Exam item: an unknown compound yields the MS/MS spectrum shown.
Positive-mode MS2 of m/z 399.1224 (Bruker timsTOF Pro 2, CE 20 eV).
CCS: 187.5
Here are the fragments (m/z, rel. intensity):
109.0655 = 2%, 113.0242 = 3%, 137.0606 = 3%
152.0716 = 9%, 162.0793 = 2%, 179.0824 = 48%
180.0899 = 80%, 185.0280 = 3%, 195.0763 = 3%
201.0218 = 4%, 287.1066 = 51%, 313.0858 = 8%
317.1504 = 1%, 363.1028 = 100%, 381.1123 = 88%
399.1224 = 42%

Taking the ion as [M+H]+, the neutral mass is 399.1224 - 1.0073 = 398.1151 Da.
188 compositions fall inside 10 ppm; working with C17H22N2O7S (+0.9 ppm; RDBE 8).
Main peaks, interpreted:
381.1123 C17H21N2O6S+, loss of water (H2O)
363.1028 C17H19N2O5S+, loss of two waters (H4O2)
313.0858 C13H17N2O5S+, loss of C4H6O2
287.1066 C12H19N2O4S+, loss of C5H4O3
180.0899 C9H12N2O2+, loss of C8H11O5S
179.0824 C9H11N2O2+, loss of C8H12O5S
152.0716 C8H10NO2+, loss of C9H13NO5S
Spectrum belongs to 1-[4-(2,5-dimethoxybenzenesulfonyl)piperazine-1-carbonyl]cyclopropane-1-carboxylic acid (C17H22N2O7S); structure given as COc1ccc(OC)c(S(=O)(=O)N2CCN(C(=O)C3(C(=O)O)CC3)CC2)c1.
